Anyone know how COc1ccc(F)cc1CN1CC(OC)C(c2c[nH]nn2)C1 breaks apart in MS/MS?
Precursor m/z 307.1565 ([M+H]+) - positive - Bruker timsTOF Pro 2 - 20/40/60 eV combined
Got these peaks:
strong (>30%): 109.0452 [C7H6F+] 139.0559 [C8H8FO+] 307.1568 [C15H20FN4O2+]
medium (5-30%): 83.0293 [C5H4F+] 111.0606 [C7H8F+]
weak (<5%): 80.0495 [C5H6N+] 91.0543 [C7H7+] 108.0684 [C6H8N2+] 112.0759 [C6H10NO+] 167.0933 [C7H11N4O+]
CCS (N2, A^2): 167.1
